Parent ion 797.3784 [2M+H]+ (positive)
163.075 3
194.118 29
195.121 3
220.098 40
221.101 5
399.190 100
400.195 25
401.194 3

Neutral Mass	398.1842
Formula	C22H26N2O5
Precursor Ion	C44H53N4O10+
Rdbe	11
Smiles	COc1cc2c(cc1OC)CN(C(=O)NCCc1ccc3c(c1)OCCO3)CC2
Instrument	Bruker timsTOF Pro 2
Collision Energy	40 eV
Ccs	274.4
